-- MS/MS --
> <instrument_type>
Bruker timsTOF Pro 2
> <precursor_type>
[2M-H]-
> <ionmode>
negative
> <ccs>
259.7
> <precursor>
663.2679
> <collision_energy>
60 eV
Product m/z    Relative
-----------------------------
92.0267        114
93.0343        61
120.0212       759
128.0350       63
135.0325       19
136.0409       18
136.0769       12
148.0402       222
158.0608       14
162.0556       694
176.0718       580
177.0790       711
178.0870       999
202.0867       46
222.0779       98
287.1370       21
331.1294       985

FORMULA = C17H20N2O5
SMILES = CCC(NC(=O)c1ccc(OCc2c(C)noc2C)cc1)C(=O)O
